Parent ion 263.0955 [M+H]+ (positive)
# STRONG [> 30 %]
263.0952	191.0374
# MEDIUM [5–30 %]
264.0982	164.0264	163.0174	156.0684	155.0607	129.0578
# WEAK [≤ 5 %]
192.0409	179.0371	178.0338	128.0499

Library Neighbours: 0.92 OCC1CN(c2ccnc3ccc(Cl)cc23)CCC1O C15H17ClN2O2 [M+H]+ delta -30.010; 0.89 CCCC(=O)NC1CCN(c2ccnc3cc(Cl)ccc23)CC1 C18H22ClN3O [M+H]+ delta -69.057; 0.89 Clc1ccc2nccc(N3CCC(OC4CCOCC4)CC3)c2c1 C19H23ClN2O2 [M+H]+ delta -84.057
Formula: C14H15ClN2O
Smiles: OC1CCN(c2ccnc3cc(Cl)ccc23)CC1
Instrument: Bruker timsTOF Pro 2
Collision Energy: 20/40/60 eV combined
